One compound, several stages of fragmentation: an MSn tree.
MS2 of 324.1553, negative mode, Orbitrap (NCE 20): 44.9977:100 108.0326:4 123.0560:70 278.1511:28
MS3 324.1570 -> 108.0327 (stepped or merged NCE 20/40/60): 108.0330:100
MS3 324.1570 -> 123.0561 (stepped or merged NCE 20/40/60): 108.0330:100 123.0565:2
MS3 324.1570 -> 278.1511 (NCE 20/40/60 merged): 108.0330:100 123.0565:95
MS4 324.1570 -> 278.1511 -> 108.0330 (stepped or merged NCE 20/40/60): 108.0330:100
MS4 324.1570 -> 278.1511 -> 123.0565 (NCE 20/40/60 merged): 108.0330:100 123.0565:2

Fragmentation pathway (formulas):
C15H22N3O5- -(C10H18NO4)-> C5H4N2O-
C15H22N3O5- -(C9H15NO4)-> C6H7N2O-
C15H22N3O5- -(CH2O2)-> C14H20N3O3- -(C9H16NO2)-> C5H4N2O-
C15H22N3O5- -(CH2O2)-> C14H20N3O3- -(C8H13NO2)-> C6H7N2O-
Adduct	[M+HCOO]-
Formula	C14H21N3O3
Smiles	CCC1(NC(=O)Nc2cccnc2OC)CCOCC1
